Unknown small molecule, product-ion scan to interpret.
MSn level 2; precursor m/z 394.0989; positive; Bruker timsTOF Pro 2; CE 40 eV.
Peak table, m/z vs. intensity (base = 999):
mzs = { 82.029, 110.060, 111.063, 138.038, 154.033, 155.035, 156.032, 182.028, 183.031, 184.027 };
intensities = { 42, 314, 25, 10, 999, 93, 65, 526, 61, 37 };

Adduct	[M+H]+
Formula	C18H20ClN3O3S
Smiles	O=C(Nc1cc(Cl)ccc1N1CCOCC1)c1cnc(C2CCCO2)s1
